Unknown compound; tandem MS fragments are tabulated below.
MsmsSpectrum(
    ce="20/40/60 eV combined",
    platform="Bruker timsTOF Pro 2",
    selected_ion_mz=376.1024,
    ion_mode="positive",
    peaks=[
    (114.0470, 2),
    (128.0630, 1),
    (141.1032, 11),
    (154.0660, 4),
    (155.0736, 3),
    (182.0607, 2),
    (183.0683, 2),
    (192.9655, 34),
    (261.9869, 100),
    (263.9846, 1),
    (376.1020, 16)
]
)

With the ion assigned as [M+H]+, the free molecule has mass 376.1024 - 1.0073 = 375.0951.
Allowing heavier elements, C18H22BrN3O fits at +1.3 ppm (RDBE 9).
Explaining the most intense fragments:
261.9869 C12H9BrNO+, loss of C6H14N2
154.0660 C11H8N+, loss of C7H15BrN2O
141.1032 C7H13N2O+, loss of C11H10BrN
Solution: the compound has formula C18H22BrN3O and SMILES CNCC1CCN(C(=O)c2ccc(-c3ccccc3Br)n2C)C1.
